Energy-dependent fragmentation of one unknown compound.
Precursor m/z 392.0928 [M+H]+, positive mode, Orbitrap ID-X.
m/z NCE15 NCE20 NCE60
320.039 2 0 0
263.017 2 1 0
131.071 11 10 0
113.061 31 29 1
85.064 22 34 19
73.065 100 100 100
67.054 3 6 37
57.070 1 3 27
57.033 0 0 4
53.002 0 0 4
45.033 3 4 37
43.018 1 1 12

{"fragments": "85.064 C5H9O+; 73.065 C4H9O+; 67.054 C5H7+; 57.070 C4H9+; 45.033 C2H5O+; 43.018 C2H3O+", "formula": "C16H22ClNO6S", "smiles": "c1cc(Cl)cc(S(=O)(=O)NC(=O)C2CCCOC2)c1OC(C)COC"}
